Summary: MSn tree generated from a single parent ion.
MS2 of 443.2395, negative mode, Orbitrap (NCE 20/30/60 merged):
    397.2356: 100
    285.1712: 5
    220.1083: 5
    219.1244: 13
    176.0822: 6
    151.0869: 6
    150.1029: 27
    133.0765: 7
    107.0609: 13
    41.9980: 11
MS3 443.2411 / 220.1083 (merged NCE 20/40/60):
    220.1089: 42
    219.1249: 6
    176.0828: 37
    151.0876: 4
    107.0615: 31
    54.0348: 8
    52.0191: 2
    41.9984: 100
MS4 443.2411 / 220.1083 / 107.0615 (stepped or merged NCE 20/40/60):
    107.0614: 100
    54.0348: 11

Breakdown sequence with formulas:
C22H31N6O4-, minus C11H17N3O2 gives C11H14N3O2-, minus C5H7NO2 gives C6H7N2-
Adduct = [M+HCOO]-
Formula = C21H30N6O2
Smiles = Cc1cc(N2CCN(C(=O)c3n[nH]c4c3CC(C)OC4C)CC2)nc(C(C)C)n1
